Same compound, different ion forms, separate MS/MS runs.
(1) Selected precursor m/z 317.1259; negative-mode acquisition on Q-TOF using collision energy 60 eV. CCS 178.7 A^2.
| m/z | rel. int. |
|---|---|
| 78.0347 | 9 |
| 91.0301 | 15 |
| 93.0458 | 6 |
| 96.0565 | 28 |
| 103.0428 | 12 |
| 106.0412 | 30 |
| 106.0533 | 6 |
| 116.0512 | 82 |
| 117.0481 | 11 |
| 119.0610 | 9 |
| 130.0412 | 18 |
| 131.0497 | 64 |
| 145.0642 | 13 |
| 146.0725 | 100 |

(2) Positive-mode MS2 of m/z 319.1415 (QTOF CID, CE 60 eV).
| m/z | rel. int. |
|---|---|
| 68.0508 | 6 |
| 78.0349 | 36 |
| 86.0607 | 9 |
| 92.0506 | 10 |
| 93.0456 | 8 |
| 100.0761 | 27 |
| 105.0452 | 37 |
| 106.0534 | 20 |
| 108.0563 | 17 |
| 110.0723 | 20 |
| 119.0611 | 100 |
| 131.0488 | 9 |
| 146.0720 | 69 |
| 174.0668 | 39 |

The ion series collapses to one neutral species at 318.1332 from 317.1259 as [M-H]-, 318.1342 from 319.1415 as [M+H]+.
Formula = C15H18N4O4
Fragments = from the [M-H]- precursor, 146.0725 C8H8N3-, 130.0412 C7H4N3-, 78.0347 C5H4N-
Smiles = COC1(C(=O)O)CCN(C(=O)c2cnc3cc(C)nn3c2C)C1
